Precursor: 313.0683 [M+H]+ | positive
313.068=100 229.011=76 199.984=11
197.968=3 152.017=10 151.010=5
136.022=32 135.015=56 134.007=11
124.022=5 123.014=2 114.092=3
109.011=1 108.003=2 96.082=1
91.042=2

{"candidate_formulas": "C8H17ClF3N2O3P (-2.3 ppm), C13H16N2O3S2 (+2.5 ppm), C18H10F2O3 (+3.9 ppm), C15H15Cl2FN2 (+4.5 ppm), C8H16F4N2O2S2 (+6.7 ppm); 74 CHNOPSFCl formulas within 10 ppm", "formula": "C13H16N2O3S2", "precursor_ion": "C13H17N2O3S2+", "fragments": "229.011 C8H9N2O2S2+; 136.022 C7H6NS+; 135.015 C7H5NS+", "rdbe": "7", "smiles": "CN(C1(CO)CCC1)S(=O)(=O)c1cnc2ccsc2c1", "instrument": "Bruker timsTOF Pro 2", "collision_energy": "stepped 20/40/60 eV", "ccs": "167.6"}
